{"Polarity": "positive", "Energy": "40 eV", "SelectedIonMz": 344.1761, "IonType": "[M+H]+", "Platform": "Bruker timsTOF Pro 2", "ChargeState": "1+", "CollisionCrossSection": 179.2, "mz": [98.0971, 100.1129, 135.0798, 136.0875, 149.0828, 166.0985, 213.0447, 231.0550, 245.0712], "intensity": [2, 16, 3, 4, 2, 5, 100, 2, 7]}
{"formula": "C14H25N5O3S", "precursor_ion": "C14H26N5O3S+", "fragments": "245.0712 C8H13N4O3S+, 213.0447 C7H9N4O2S+, 100.1129 C6H14N+", "smiles": "C1CC(C)CN(S(=O)(=O)NC2CCCn3nc(COC)nc32)C1"}
